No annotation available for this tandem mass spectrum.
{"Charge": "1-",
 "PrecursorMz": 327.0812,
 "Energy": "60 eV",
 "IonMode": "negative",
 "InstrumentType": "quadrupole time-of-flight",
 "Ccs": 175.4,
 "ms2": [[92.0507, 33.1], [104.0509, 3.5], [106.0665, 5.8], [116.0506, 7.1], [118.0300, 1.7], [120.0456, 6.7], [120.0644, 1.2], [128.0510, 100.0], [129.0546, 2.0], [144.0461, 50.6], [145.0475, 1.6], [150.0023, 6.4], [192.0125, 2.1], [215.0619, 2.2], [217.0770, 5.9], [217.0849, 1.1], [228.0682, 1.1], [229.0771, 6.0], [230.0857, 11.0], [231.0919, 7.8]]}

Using [M-H]-, the arithmetic 327.0812 + 1.0073 gives 328.0885 Da for M.
Tolerance 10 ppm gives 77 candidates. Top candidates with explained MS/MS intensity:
C17H16N2O3S +1.0 ppm, 99%
C14H17FN2O4S -2.5 ppm, 100%
C11H17N6O2PS +4.1 ppm, 100%
C14H14F2N2O5 +4.3 ppm, 100%
Explained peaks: C17H16N2O3S ties C14H14F2N2O5. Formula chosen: C17H16N2O3S (+1.0 ppm, RDBE 11).
Annotated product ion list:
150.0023 C7H4NOS-, loss of C10H11NO2
128.0510 C9H6N-, loss of C8H9NO3S
120.0456 C7H6NO-, loss of C10H9NO2S
116.0506 C8H6N-, loss of C9H9NO3S
92.0507 C6H6N-, loss of C11H9NO3S
Interpreted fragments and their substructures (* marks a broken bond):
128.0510 *c1ccc2ncccc2c1
120.0456 *Nc1ccccc1CO*
92.0507 *Nc1ccccc1*
ID: N(c1ccccc1COC)S(=O)(=O)c1ccc2ncccc2c1  FORMULA: C17H16N2O3S
